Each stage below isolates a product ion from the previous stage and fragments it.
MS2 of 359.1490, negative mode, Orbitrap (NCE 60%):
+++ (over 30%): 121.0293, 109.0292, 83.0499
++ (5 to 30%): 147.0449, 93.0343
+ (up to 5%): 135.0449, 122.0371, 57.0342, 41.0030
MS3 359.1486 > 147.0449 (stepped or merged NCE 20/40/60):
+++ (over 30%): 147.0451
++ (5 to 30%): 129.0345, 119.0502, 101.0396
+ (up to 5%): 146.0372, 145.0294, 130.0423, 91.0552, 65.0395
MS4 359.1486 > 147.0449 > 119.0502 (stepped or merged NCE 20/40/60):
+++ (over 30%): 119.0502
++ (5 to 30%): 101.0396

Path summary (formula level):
C20H23O6- -(C11H16O4)-> C9H7O2- -(CO)-> C8H7O-
Fragmented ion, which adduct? [M-H]-
Molecular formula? C20H24O6
SMILES: COC(CCC(=O)CCc1ccc(O)c(O)c1)Cc1ccc(O)c(O)c1
